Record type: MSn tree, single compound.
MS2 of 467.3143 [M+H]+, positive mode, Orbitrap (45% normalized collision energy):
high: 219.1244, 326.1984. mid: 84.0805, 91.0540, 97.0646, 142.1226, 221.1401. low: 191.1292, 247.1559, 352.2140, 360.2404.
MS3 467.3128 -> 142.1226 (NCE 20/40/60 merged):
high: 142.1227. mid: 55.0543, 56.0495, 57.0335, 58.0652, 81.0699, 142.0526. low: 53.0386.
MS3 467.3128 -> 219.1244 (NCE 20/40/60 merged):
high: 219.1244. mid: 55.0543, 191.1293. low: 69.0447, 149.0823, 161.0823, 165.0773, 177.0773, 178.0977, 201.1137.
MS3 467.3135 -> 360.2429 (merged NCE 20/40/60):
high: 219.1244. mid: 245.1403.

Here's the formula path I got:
C26H39N6O2+ -(C18H23N5O)-> C8H16NO+
C26H39N6O2+ -(C15H24N2O)-> C11H15N4O+
Q: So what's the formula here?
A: C26H38N6O2
Q: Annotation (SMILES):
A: CC(C)CNc1nc(N2CCN(CC3CCCOC3)CC2)ncc1C(=O)NCc1ccccc1
